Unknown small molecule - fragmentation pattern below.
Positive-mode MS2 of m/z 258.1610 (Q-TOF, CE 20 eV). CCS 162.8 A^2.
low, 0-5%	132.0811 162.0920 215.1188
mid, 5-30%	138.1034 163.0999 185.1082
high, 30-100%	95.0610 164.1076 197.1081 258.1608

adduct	[M+H]+
formula	C15H19N3O
smiles	Cc1c[nH]nc1CN1CCOC(c2ccccc2)C1
